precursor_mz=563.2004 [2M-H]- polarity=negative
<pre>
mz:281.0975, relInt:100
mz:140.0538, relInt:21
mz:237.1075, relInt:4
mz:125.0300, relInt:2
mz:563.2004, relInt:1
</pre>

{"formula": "C13H18N2O3S", "groups": "carboxylic acid; amide; thiazole", "smiles": "CC(C)(C)c1csc(CNC(=O)C2CC2C(=O)O)n1", "instrument": "Bruker timsTOF Pro 2", "collision_energy": "20/40/60 eV combined", "ccs": "238.8"}
